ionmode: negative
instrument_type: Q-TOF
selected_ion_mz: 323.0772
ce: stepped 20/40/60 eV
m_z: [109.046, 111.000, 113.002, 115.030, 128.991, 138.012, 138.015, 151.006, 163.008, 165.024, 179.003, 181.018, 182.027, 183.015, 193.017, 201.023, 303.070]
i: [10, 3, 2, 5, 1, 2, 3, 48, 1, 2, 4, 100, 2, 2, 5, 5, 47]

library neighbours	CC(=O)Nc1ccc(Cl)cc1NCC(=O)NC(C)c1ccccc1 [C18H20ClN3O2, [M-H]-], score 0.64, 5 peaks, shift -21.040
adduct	[M-H]-
formula	C16H15ClF2N2O
neutral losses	FH (hydrogen fluoride) to 303.070
rdbe	9
groups	amide; aniline nitrogen; benzene ring; aryl fluoride; aryl chloride
smiles	O=C(CNc1ccc(Cl)cc1F)NCCc1ccc(F)cc1
name	2-[(4-chloro-2-fluorophenyl)amino]-N-[2-(4-fluorophenyl)ethyl]acetamide
